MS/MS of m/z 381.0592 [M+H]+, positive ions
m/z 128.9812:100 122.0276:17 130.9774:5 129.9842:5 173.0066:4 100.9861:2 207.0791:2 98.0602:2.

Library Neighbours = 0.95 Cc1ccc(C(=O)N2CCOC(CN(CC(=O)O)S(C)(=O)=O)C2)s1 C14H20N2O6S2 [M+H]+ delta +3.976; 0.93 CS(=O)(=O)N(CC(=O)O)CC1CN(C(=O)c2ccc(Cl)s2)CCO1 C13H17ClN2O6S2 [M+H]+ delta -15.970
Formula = C13H17FN2O6S2
Fragments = 173.0066 C7H6FO2S+, 128.9812 C5H2FOS+, 122.0276 C3H8NO2S+
Smiles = c1(C(=O)N2CCOC(CN(CC(=O)O)S(C)(=O)=O)C2)ccc(F)s1
Instrument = Bruker timsTOF Pro 2
Collision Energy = 40 eV
Ccs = 175.9
